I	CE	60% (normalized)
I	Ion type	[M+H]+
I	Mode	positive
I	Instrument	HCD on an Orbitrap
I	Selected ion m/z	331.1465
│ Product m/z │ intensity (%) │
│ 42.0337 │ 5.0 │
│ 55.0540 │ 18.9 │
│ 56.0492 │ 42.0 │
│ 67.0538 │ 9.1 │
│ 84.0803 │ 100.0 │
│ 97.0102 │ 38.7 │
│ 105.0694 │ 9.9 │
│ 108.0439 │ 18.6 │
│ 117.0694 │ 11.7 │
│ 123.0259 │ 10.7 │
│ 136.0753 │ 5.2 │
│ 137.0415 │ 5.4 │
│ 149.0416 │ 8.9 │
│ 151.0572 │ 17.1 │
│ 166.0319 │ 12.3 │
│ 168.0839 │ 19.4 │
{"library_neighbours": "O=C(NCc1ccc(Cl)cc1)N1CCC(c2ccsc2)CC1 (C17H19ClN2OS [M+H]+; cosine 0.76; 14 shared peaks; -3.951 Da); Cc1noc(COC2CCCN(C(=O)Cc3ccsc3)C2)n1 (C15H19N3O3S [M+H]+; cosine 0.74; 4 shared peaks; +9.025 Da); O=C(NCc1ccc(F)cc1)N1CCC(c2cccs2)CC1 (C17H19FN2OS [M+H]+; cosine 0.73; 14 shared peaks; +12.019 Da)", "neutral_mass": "330.1402", "formula": "C18H22N2O2S", "diagnostic_ions": "84.0803 = tetrahydropyridinium (piperidine type)", "name": "N-(4-ethoxyphenyl)-4-(thiophen-2-yl)piperidine-1-carboxamide", "smiles": "CCOc1ccc(NC(=O)N2CCC(c3cccs3)CC2)cc1"}
